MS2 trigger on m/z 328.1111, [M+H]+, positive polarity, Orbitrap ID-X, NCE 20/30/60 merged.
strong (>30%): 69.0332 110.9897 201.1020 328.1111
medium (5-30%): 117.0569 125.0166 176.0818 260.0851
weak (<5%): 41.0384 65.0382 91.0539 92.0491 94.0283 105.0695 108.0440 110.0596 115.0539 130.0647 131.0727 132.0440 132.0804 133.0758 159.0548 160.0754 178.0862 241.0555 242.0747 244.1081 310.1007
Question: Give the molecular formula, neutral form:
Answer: C17H17N3O2S
Question: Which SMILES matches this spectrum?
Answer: CC(=NNC(=O)c1cccs1)c1cccc(NC(=O)C2CC2)c1
